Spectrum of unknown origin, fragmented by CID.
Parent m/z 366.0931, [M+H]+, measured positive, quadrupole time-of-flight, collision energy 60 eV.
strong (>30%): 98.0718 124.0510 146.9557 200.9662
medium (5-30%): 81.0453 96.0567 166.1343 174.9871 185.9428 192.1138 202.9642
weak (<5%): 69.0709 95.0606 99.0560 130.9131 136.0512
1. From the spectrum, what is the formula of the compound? C15H20BrN5O
2. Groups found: amide, pyrazole, aryl bromide
3. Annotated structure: CCc1n[nH]c(C(=O)Nc2cc(C3CCCC3)nn2C)c1Br
4. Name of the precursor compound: 4-bromo-N-(3-cyclopentyl-1-methyl-1H-pyrazol-5-yl)-3-ethyl-1H-pyrazole-5-carboxamide
